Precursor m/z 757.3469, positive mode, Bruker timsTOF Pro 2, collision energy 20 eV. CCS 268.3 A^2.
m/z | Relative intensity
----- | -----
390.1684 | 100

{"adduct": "[2M+Na]+", "formula": "C22H25NO4", "fragments": "390.1684 C22H25NNaO4+"}
